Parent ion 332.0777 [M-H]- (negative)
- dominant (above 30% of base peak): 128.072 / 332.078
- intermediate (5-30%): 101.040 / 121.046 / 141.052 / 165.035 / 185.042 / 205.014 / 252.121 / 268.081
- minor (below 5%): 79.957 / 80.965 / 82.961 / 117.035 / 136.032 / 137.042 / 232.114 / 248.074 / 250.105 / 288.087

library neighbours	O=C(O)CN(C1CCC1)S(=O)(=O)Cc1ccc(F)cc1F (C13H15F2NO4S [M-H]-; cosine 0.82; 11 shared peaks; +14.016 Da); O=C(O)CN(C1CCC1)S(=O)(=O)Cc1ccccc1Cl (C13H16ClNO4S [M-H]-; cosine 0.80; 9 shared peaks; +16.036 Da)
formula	C14H17F2NO4S
precursor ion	C14H16F2NO4S-
smiles	S(=O)(=O)(Cc1ccc(C(F)F)cc1)N1CCCCC1C(=O)O
instrument	Bruker timsTOF Pro 2
collision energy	stepped 20/40/60 eV
ccs	171.9
